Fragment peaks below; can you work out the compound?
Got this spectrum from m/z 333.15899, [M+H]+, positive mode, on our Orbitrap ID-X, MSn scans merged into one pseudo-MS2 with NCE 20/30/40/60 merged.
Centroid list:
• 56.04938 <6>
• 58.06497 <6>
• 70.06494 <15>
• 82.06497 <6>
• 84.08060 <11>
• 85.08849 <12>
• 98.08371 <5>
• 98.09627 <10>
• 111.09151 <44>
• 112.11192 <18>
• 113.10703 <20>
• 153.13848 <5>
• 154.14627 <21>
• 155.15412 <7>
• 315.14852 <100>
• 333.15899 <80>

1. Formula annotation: C13H24N4O4S
2. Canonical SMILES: Cc1onc(N)c1S(=O)(=O)N1CCN(CC(C)(C)O)C(C)C1
